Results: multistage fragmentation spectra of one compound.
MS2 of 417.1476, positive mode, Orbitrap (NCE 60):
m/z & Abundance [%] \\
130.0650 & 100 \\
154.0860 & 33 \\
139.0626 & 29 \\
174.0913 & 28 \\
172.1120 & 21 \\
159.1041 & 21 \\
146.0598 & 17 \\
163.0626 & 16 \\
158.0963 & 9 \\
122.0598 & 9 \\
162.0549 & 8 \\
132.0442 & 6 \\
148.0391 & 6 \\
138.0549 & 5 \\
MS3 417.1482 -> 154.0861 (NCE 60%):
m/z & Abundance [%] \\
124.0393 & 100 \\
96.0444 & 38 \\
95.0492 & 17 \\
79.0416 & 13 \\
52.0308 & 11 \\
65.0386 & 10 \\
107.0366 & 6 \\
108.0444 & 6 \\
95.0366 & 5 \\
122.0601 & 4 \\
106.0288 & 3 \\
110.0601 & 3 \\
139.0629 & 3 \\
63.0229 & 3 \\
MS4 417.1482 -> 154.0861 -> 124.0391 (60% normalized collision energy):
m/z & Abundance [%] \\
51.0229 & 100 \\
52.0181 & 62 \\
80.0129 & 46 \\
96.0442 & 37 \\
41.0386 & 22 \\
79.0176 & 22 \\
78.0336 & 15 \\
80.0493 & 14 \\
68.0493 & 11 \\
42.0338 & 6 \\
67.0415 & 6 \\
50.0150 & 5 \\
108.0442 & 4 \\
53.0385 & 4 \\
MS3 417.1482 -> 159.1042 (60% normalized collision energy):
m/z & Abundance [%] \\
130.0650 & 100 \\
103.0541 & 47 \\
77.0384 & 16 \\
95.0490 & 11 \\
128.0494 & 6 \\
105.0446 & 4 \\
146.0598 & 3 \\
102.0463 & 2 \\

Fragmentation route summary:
C21H25N2O5S+ -(C13H13NO3S)-> C8H12NO2+ -(C2H6)-> C6H6NO2+
C21H25N2O5S+ -(C10H12NO5S)-> C11H13N+
Question: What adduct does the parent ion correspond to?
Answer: [M+H]+
Question: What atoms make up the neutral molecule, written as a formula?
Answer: C21H24N2O5S
Question: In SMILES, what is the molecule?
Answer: CCCn1cc(S(=O)(=O)CC(=O)Nc2ccc(OC)cc2OC)c2ccccc21
